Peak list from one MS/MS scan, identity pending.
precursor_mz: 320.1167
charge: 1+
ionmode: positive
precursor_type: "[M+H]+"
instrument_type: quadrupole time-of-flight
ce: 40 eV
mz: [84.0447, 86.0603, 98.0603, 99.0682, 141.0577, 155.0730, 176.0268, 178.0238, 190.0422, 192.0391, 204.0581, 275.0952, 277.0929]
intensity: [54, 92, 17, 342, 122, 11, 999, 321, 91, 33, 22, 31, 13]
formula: C16H18ClN3O2
smiles: CC1OCCN(Cc2cc(Cl)cc3cccnc23)C1C(N)=O
name: (2R,3S)-4-[(6-chloroquinolin-8-yl)methyl]-2-methylmorpholine-3-carboxamide
